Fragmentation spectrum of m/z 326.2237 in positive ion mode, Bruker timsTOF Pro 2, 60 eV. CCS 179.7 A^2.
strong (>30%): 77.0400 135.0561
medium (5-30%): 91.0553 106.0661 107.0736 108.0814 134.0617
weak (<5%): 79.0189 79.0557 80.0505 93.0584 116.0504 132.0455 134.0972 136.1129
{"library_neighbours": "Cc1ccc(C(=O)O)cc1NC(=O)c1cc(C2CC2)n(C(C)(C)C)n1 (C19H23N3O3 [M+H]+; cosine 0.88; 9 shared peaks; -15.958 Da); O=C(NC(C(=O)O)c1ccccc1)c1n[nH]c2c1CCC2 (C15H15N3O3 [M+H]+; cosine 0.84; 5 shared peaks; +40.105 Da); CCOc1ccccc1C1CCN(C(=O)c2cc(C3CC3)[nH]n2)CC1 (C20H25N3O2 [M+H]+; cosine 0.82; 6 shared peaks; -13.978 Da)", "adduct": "[M+H]+", "formula": "C20H27N3O", "fragments": "135.0561 C7H7N2O+; 134.0617 C8H8NO+; 107.0736 C7H9N+; 106.0661 C7H8N+; 77.0400 C6H5+", "smiles": "CCN(C(=O)c1cc(C2CC2)n(C(C)(C)C)n1)c1ccccc1C"}
